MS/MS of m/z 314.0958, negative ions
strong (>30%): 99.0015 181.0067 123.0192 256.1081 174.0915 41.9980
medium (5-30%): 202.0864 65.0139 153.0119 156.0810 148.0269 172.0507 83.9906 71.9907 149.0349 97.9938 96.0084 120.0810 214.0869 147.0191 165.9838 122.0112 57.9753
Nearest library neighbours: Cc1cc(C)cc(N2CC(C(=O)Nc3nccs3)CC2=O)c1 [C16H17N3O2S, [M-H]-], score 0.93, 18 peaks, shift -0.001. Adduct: [M-H]-. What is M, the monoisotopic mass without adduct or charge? 315.1041. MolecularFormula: C16H17N3O2S. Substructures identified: amide, lactam, benzene ring, thiazole. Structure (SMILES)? Cc1ccc(N2CC(C(=O)Nc3nccs3)CC2=O)c(C)c1. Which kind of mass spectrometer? Orbitrap ID-X. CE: 60% (normalized).
